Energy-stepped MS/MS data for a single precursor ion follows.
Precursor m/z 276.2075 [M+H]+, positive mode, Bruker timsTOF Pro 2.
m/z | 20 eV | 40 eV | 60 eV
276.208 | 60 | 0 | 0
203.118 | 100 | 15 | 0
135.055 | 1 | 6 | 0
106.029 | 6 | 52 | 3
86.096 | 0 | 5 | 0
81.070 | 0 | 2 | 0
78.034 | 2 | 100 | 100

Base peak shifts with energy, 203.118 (C12H15N2O+) first, then 78.034 (C5H4N+) at the top of the ramp.
Fragments	203.118 C12H15N2O+; 106.029 C6H4NO+; 78.034 C5H4N+
Formula	C16H25N3O
Smiles	CCN(CC)CC1CCN(C(=O)c2ccccn2)CC1
